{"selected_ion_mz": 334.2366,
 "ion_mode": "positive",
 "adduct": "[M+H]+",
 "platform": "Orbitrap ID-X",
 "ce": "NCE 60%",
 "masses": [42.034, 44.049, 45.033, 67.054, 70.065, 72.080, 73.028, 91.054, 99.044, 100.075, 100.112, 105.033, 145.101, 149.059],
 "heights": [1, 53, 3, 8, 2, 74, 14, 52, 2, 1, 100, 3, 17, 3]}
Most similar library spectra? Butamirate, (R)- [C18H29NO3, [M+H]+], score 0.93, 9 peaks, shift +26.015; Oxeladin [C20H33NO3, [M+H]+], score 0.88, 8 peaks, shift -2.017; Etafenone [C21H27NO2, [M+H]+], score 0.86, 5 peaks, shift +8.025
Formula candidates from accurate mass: C14H32N5O2P (-0.1 ppm), C15H32ClN5O (-0.6 ppm), C13H28FN7O2 (+1.4 ppm), C20H31NO3 (-3.2 ppm); 7 CHNOPSFCl formulas within 5 ppm
Molecular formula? C20H31NO3
Which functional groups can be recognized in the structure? ester, tertiary amine, benzene ring
Putative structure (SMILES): CCN(CC)CCOCCOC(=O)C1(c2ccccc2)CCCC1
Proper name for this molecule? carbetapentane
